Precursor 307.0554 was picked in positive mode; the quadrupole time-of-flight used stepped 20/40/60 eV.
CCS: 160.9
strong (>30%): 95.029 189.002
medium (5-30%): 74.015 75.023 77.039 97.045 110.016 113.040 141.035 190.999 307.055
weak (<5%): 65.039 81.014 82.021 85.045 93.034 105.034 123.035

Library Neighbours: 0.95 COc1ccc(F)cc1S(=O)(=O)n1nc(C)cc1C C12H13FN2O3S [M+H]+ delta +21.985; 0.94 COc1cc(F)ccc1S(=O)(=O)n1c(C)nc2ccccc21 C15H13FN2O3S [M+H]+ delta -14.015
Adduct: [M+H]+
Formula: C14H11FN2O3S
Fragments: 189.002 C7H6FO3S+; 113.040 C6H6FO+; 110.016 C6H3FO+; 97.045 C6H6F+; 95.029 C6H4F+; 77.039 C6H5+; 75.023 C6H3+; 74.015 C6H2+
Rdbe: 10
Smiles: COc1cc(F)ccc1S(=O)(=O)n1cnc2ccccc21
